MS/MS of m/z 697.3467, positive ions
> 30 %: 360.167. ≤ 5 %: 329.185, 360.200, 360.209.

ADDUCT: [2M+Na]+
FORMULA: C20H23N3O2
INSTRUMENT: Bruker timsTOF Pro 2
COLLISION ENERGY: 40 eV
CCS: 257.1
